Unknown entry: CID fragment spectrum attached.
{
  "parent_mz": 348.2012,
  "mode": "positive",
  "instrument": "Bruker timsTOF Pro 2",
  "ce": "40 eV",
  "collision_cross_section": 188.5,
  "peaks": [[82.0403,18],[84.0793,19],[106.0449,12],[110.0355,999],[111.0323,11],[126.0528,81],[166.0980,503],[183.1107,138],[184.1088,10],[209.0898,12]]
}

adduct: [M+H]+
formula: C15H24F3N5O
smiles: CC(C)Cn1cc(NC(=O)N2CCN(CC(F)(F)F)C(C)C2)cn1
name: 3-methyl-N-[1-(2-methylpropyl)-1H-pyrazol-4-yl]-4-(2,2,2-trifluoroethyl)piperazine-1-carboxamide
